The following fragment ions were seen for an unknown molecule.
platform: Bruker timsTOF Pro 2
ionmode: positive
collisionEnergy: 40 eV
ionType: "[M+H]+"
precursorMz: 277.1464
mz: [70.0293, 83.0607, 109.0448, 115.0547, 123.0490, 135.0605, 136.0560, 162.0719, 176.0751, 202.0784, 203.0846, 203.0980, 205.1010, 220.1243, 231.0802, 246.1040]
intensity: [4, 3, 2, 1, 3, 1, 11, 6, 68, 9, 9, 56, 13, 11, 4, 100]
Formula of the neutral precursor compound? C14H17FN4O
Compound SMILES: CNC(=O)NC(C)c1ccc(-n2ccnc2C)c(F)c1
Substance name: 1-{1-[3-fluoro-4-(2-methyl-1H-imidazol-1-yl)phenyl]ethyl}-3-methylurea
